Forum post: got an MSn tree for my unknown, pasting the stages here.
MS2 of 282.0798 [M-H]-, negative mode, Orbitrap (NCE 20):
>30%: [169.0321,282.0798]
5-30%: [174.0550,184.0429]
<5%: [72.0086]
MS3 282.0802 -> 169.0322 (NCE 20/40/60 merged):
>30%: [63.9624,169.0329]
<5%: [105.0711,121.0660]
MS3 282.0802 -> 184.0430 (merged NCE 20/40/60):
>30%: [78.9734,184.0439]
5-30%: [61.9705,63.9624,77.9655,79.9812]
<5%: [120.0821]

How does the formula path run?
C13H16NO4S- -(C5H7NO2)-> C8H9O2S-
C13H16NO4S- -(C5H6O2)-> C8H10NO2S-
Formula: C13H17NO4S
Smiles: O=S(=O)(NC(CC=C)C(=O)O)c1ccccc1CC
